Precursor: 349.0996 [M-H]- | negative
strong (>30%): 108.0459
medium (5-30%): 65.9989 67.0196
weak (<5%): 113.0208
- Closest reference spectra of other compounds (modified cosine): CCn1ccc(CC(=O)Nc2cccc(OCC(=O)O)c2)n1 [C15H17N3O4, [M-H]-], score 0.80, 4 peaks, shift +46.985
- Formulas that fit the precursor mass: C17H16F2N2O4 (-2.7 ppm), C10H16F2N8O2S (-4.6 ppm), C13H26ClF2O2PS (+6.0 ppm); 105 CHNOPSFCl formulas within 10 ppm
- Anyone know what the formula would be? C17H16F2N2O4
- In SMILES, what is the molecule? O=C(O)CCN(Cc1cccc(F)c1F)C(=O)c1cc(C2CC2)on1
- MS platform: Bruker timsTOF Pro 2
- Collision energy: 60 eV
- CCS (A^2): 178.7
